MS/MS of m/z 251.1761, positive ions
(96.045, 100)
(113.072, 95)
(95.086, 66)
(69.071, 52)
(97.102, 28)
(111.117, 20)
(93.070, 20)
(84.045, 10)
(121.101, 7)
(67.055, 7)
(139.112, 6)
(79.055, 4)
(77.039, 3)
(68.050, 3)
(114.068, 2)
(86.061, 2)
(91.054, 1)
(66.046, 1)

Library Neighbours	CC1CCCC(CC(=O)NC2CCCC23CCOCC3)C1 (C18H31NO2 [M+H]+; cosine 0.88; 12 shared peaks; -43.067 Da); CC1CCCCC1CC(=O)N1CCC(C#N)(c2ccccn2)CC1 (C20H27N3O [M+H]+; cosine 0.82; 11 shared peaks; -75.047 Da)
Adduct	[M+H]+
Formula	C14H22N2O2
Precursor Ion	C14H23N2O2+
Fragments	113.072 C5H9N2O+; 111.117 C8H15+; 97.102 C7H13+; 96.045 C5H6NO+; 95.086 C7H11+; 93.070 C7H9+; 84.045 C4H6NO+; 69.071 C5H9+
Groups	amide
Smiles	Cc1conc1CNC(=O)CC1CCCCC1C
Instrument	Bruker timsTOF Pro 2
Collision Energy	40 eV
Ccs	162.4
